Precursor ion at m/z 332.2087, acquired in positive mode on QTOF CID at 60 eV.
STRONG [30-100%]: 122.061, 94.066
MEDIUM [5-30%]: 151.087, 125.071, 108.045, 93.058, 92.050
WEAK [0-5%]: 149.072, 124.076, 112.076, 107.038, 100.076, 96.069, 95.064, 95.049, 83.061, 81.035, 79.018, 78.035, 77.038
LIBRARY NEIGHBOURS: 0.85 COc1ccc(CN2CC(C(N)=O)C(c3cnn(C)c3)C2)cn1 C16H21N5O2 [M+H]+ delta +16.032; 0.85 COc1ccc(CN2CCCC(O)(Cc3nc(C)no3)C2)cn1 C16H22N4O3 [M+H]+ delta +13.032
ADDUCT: [M+H]+
NEUTRAL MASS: 331.2008
CANDIDATE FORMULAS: C17H25N5O2 (+1.8 ppm), C17H33NOS2 (+3.2 ppm), C16H30ClN3O2 (-3.7 ppm); 17 CHNOPSFCl formulas within 10 ppm
FORMULA: C17H25N5O2
FRAGMENTS: 151.087 C8H11N2O+, 125.071 C6H9N2O+, 122.061 C7H8NO+, 108.045 C6H6NO+, 100.076 C5H10NO+, 94.066 C6H8N+, 93.058 C6H7N+, 92.050 C6H6N+
DIAGNOSTIC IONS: 100.076 = methylene-morpholinium
SMILES: COc1ccc(CNCC2OCCN(C)C2c2ccnn2C)cn1
